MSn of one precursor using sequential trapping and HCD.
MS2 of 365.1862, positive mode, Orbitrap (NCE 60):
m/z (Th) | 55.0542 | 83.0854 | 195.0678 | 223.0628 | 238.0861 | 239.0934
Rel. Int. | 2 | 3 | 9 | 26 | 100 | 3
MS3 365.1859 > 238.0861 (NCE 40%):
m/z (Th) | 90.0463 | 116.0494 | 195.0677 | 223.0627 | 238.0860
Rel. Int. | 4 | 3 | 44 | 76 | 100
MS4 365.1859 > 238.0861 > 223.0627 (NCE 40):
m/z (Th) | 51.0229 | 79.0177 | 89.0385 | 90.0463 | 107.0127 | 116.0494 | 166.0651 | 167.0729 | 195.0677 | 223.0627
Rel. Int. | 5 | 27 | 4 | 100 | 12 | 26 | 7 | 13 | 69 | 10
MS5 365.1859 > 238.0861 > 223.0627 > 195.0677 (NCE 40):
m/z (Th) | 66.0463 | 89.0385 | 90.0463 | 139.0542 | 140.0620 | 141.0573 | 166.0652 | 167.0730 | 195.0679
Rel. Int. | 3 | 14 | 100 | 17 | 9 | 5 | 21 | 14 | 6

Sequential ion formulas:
C22H25N2O3+ -(C7H13NO)-> C15H12NO2+ -(CH3)-> C14H9NO2+ -(CO)-> C13H9NO+
{"adduct": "[M+H]+", "formula": "C22H24N2O3", "smiles": "COc1ccc2oc(-c3ccc(CNC(=O)C4CCCCC4)cc3)nc2c1", "name": "N-[4-(5-methoxy-1,3-benzoxazol-2-yl)benzyl]cyclohexanecarboxamide"}
